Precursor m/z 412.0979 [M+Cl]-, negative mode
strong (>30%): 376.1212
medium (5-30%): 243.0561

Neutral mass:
377.1288
Formulas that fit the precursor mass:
C20H16FN5O2 (-0.8 ppm), C12H20FN7O4S (+0.9 ppm), C11H22ClF2N5O5 (+2.0 ppm), C21H20N3O2P (-2.2 ppm), C12H23N7O3S2 (-5.0 ppm); 51 CHNOPSFCl formulas within 5 ppm
Give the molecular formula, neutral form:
C20H16FN5O2
Report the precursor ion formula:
C20H16ClFN5O2-
Top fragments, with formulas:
376.1212 C20H15FN5O2-
Name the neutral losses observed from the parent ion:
ClH (hydrogen chloride) to 376.1212
Assigned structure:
O=C(Cn1nnc2ccccc21)NCc1ccc(Oc2cccnc2)c(F)c1
Instrument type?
Orbitrap ID-X
Energy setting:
20% (normalized)
